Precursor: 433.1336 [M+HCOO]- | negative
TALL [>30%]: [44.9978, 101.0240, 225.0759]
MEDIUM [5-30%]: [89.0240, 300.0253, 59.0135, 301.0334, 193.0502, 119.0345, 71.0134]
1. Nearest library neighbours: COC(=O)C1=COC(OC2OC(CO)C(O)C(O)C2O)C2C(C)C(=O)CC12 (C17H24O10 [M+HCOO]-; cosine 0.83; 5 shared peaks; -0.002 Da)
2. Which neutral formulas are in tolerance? C21H22ClFN2O2 (0.0 ppm), C14H24N6O3S2 (+0.7 ppm), C22H26ClO2P (-1.3 ppm), C17H24O10 (-4.0 ppm), C22H17FN4O2 (+4.7 ppm); 64 CHNOPSFCl formulas within 5 ppm
3. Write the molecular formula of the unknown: C17H24O10
4. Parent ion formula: C18H25O12-
5. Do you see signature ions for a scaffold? 59.0135 = acetate or sugar cross-ring ion
6. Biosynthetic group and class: Terpenoids; Monoterpenoids; Iridoids monoterpenoids
7. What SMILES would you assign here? COC(=O)C1=COC(OC2OC(CO)C(O)C(O)C2O)C2C(C)CC(=O)C12
8. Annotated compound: Verbenalin
9. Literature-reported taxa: Verbena officinalis, Verbena hastata, Penstemon secundiflorus and 10 more
10. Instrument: Orbitrap ID-X
11. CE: 30% (normalized)
